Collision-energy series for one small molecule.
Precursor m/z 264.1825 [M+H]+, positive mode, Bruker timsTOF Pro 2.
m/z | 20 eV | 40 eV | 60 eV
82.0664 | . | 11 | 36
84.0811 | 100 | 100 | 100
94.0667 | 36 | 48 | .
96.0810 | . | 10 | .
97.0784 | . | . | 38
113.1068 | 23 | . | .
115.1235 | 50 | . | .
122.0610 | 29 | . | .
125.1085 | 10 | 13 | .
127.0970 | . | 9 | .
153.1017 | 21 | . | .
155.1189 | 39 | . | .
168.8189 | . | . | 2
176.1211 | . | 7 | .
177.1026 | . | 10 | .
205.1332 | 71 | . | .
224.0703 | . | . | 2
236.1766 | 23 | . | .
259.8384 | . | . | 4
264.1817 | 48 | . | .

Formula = C13H21N5O
Smiles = CNC1CCCN(C(=O)Cn2cc(C3CC3)nn2)C1
